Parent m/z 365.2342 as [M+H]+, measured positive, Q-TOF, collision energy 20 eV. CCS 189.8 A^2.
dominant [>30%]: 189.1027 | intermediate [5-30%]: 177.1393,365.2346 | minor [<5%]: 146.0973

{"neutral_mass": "364.2263", "candidate_formulas": "C19H37FOS2 (-0.2 ppm), C19H29FN4O2 (-1.5 ppm), C22H28N4O (+1.7 ppm); 29 CHNOPSFCl formulas within 10 ppm", "formula": "C22H28N4O", "groups": "urea; pyridine; piperidine", "smiles": "O=C(NCc1ccc2c(n1)CCCC2)N1CCC(Cc2cccnc2)CC1"}
